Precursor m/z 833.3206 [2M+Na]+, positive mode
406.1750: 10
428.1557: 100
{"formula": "C21H22F3N3O2", "rdbe": "11", "instrument": "Bruker timsTOF Pro 2", "collision_energy": "20 eV", "ccs": "260.9"}
